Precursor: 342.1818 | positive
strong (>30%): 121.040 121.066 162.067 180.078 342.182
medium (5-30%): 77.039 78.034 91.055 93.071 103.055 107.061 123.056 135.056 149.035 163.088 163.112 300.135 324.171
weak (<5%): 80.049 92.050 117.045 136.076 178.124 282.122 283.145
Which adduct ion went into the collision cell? [M+H]+. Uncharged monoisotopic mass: 341.1739. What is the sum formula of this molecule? C19H23N3O3. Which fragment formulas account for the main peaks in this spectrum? 300.135 C16H18N3O3+; 180.078 C8H10N3O2+; 162.067 C8H8N3O+; 149.035 C7H5N2O2+; 121.066 C8H9O+; 121.040 C6H5N2O+; 103.055 C8H7+; 78.034 C5H4N+. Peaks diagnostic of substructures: 77.039 = phenyl. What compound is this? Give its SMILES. CNC(=O)c1ccc(C(=O)NC(C)c2ccc(OC(C)C)cc2)cn1. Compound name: N2-methyl-N5-{1-[4-(propan-2-yloxy)phenyl]ethyl}pyridine-2,5-dicarboxamide. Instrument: Bruker timsTOF Pro 2. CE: 20/40/60 eV combined. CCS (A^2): 197.2.
